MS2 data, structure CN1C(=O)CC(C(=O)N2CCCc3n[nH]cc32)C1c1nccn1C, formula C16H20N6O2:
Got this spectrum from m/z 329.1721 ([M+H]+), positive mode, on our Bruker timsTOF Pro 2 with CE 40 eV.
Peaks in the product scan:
m/z | I | label
:--- | :--- | :---
83.061 | 287 | C4H7N2+
122.035 | 273 | C5H4N3O+
122.072 | 628 | C6H8N3+
124.040 | 220 | C6H6NO2+
124.087 | 462 | C6H10N3+
150.067 | 1000 | C7H8N3O+
178.098 | 199 | C9H12N3O+
188.082 | 572 | C10H10N3O+
